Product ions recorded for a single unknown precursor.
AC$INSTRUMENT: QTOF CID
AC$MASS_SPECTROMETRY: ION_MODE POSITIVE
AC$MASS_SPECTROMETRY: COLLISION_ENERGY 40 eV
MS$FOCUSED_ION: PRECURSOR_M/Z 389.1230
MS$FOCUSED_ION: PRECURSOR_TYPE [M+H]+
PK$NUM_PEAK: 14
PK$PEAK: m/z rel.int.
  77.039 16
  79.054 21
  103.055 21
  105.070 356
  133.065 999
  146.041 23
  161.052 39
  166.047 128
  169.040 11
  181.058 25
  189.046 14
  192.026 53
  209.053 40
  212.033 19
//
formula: C19H15F3N4O2
smiles: O=C(NC1CCOc2ccccc21)c1cn(-c2ccccc2C(F)(F)F)nn1
